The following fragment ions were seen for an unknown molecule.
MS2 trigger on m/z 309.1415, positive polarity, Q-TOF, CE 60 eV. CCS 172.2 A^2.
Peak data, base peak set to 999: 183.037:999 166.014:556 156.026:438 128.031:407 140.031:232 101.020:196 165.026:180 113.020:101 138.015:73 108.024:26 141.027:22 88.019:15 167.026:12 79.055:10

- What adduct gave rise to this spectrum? [M+H]+
- Formula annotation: C16H18F2N2O2
- Molecular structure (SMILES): O=c1c2cc(F)c(F)cc2ncn1CC(O)CC1CCCC1
